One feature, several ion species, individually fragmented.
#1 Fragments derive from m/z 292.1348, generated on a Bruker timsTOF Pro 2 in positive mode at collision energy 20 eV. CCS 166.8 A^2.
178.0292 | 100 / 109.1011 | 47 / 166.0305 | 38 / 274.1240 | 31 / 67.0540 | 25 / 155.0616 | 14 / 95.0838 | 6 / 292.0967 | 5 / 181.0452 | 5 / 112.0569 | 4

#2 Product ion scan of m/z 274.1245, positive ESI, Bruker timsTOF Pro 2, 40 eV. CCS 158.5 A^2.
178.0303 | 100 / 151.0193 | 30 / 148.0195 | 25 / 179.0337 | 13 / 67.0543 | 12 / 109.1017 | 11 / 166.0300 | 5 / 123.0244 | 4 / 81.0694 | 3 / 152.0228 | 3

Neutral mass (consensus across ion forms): 291.1275 from 292.1348 as [M+H]+, 291.1278 from 274.1245 as [M+H-H2O]+
Candidate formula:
C16H18FNO3
Which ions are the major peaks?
from the [M+H-H2O]+ precursor, 178.0303 C9H5FNO2+; 151.0193 C8H4FO2+; 148.0195 C8H3FNO+; 109.1017 C8H13+; 67.0543 C5H7+
Which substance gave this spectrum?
2-(3-cyclopentyl-2-hydroxypropyl)-5-fluoro-2,3-dihydro-1H-isoindole-1,3-dione
Assigned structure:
N1(CC(O)CC2CCCC2)C(=O)c2ccc(F)cc2C1=O
